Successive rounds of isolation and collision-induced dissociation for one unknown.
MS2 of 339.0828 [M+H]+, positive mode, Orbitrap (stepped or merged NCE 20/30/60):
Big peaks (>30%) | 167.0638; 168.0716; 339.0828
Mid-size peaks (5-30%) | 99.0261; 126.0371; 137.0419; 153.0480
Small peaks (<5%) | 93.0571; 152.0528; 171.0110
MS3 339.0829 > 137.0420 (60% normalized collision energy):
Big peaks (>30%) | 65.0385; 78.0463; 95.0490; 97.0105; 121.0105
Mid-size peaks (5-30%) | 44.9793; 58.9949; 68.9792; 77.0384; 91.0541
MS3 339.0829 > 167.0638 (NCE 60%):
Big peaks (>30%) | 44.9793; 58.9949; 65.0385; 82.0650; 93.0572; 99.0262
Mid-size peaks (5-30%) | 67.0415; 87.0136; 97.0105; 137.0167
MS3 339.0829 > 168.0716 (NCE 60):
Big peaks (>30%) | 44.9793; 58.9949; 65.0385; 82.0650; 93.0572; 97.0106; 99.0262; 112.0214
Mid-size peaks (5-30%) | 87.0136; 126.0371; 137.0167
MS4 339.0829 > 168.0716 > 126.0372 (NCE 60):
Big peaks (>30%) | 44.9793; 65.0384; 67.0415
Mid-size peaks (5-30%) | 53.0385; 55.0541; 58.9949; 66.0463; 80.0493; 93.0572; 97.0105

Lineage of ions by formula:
C15H19N2O3S2+ -(C7H10N2O3S)-> C8H9S+
C15H19N2O3S2+ -(C7H8O3S)-> C8H11N2S+
C15H19N2O3S2+ -(C7H7O3S)-> C8H12N2S+ -(C2H4N)-> C6H8NS+
- What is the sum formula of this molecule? C15H18N2O3S2
- Annotated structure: CCc1ccc(C(C)=NNS(=O)(=O)c2ccc(OC)cc2)s1
- Proper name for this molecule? N'-[1-(5-ethyl-2-thienyl)ethylidene]-4-methoxybenzenesulfonohydrazide
